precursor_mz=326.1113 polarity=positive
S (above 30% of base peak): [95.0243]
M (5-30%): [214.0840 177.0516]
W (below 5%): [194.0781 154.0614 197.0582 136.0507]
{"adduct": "[M+H]+", "candidate_formulas": "C15H14F3N3O2 (+0.7 ppm), C10H15ClF3N7 (+3.3 ppm), C13H19F3NO3P (-4.4 ppm), C12H23NO5S2 (+6.9 ppm); 61 CHNOPSFCl formulas within 10 ppm", "formula": "C15H14F3N3O2", "precursor_ion": "C15H15F3N3O2+", "fragments": "214.0840 C11H11F3N+, 177.0516 C11H7F2+, 95.0243 C4H3N2O+", "smiles": "O=C(c1cc[nH]n1)N1CC(O)CC1c1ccc(C(F)(F)F)cc1", "instrument": "Bruker timsTOF Pro 2", "collision_energy": "40 eV", "ccs": "171.9"}
